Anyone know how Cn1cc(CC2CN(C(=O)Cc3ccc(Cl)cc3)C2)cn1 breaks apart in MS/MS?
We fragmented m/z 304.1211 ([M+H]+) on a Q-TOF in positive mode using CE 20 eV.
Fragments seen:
95.061	6	C5H7N2+
123.092	5	C7H11N2+
125.016	14	C7H6Cl+
135.092	34	C8H11N2+
152.119	62	C8H14N3+
153.103	2
304.122	100	C16H19ClN3O+
CCS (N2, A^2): 166.0
